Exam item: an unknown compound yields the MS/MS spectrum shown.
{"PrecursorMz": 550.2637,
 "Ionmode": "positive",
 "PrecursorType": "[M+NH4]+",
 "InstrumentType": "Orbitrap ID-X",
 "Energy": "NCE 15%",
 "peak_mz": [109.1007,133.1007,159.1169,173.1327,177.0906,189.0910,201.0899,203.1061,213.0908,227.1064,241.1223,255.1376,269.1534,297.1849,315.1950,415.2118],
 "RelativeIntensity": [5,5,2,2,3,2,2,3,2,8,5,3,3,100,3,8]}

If [M+NH4]+ is correct, the neutral compound is 550.2637 - 18.0338 = 532.2299 Da.
Only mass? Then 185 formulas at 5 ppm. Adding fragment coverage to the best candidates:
C25H34ClFN8S -0.2 ppm, 100%
C24H36Cl2F2N6O +0.6 ppm, 100%
C25H28N10O4 +0.7 ppm, 100%
C29H37FO6S +0.7 ppm, 100%
C28H36O10 -1.8 ppm, 100%
Parsimony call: C28H36O10 (-1.8 ppm, RDBE 11) beats C25H28N10O4, which covers the fragments equally but needs more heteroatom kinds.
Proposed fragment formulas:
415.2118 C24H31O6+, loss of C4H9NO4
315.1950 C20H27O3+, loss of C8H13NO7
297.1849 C20H25O2+, loss of C8H15NO8
255.1376 C17H19O2+, loss of C11H21NO8
241.1223 C16H17O2+, loss of C12H23NO8
227.1064 C15H15O2+, loss of C13H25NO8
133.1007 C10H13+, loss of C18H27NO10
109.1007 C8H13+, loss of C20H27NO10
Suggested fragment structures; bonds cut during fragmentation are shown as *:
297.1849 *CC1(C)C(*)CCC2(C)C(C=CC3=CCOC3=O)C(=C)CCC12
241.1223 *CCC1(C)C(*)CCC(=C)C1C=CC1=CCOC1=O
227.1064 *CC1(C)C(*)CCC(=C)C1C=CC1=CCOC1=O
Answer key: Dehydroandrographolide succinate (C28H36O10); SMILES C=C1CCC2C(C)(COC(=O)CCC(=O)O)C(OC(=O)CCC(=O)O)CCC2(C)C1C=CC1=CCOC1=O
Remember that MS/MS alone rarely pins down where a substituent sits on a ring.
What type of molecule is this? Prenol lipids / Terpene lactones
